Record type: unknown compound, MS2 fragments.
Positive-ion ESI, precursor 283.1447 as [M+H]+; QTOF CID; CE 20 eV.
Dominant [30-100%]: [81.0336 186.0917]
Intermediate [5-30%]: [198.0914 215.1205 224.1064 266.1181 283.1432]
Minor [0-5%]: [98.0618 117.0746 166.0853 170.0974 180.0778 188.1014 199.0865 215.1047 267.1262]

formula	C17H18N2O2
smiles	O=C(CCCc1c[nH]c2ccccc12)NCc1ccco1
